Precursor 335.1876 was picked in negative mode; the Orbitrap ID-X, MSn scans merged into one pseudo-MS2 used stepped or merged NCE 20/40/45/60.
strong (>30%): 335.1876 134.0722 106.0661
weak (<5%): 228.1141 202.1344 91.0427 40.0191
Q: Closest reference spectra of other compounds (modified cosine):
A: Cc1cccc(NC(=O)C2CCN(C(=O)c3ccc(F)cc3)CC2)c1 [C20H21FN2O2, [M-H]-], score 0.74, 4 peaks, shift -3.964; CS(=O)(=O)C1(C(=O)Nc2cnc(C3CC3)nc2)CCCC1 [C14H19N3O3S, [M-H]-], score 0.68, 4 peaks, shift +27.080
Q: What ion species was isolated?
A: [M-H]-
Q: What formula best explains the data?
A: C20H24N4O
Q: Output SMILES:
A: Cc1cccc(NC(=O)C2CCN(c3ccc(C4CC4)nn3)CC2)c1
